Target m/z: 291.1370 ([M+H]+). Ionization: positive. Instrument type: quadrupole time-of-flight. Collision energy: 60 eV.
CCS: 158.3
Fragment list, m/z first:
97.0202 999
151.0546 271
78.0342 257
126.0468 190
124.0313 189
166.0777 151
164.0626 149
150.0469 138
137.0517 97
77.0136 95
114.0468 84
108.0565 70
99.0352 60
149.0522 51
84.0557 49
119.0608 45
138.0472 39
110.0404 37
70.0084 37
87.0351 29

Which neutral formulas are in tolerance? C13H15FN6O (+2.0 ppm), C14H24Cl2N2 (-6.7 ppm), C8H21F2N4O3P (-7.6 ppm), C8H18N8O2S (+8.2 ppm), C10H19FN6OS (-9.6 ppm); 29 CHNOPSFCl formulas within 10 ppm. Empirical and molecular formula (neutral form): C13H15FN6O. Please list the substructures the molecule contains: amide, pyrrolidine, pyrazole, pyrimidine, aryl fluoride. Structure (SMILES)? CC(=O)Nc1ccn(C2CCN(c3ncc(F)cn3)C2)n1. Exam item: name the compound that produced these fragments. N-{1-[1-(5-fluoropyrimidin-2-yl)pyrrolidin-3-yl]-1H-pyrazol-3-yl}acetamide.
